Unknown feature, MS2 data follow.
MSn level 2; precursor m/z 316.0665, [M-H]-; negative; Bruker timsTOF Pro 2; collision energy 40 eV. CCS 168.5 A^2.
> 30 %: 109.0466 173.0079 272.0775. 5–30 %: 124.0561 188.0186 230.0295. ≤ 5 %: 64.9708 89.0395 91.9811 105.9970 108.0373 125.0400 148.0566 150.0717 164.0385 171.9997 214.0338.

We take [M-H]-, so the intact neutral weighs 316.0665 + 1.0073 = 317.0738 Da.
Tolerance 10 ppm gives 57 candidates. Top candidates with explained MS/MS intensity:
C11H10F3N5O3 +0.6 ppm, 97%
C12H14F2N3O3P -1.0 ppm, 99%
C13H16FNO5S +1.4 ppm, 100%
C8H17ClFN5O3S +4.1 ppm, 99%
Explained-intensity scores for C13H16FNO5S and C12H14F2N3O3P are indistinguishable; the molecular formula is C13H16FNO5S (+1.4 ppm, RDBE 6).
Can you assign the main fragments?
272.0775 C12H15FNO3S-, loss of carbon dioxide (CO2)
230.0295 C9H9FNO3S-, loss of C4H6O2
188.0186 C7H7FNO2S-, loss of C6H8O3
173.0079 C7H6FO2S-, loss of C6H9NO3
164.0385 C5H10NO3S-, loss of C8H5FO2
109.0466 C7H6F-, loss of C6H9NO5S
91.9811 CH2NO2S-, loss of C12H13FO3
Answer: 2-[4-(3-fluoro-4-methylbenzenesulfonyl)morpholin-3-yl]acetic acid; C13H16FNO5S; Cc1ccc(S(=O)(=O)N2CCOCC2CC(=O)O)cc1F
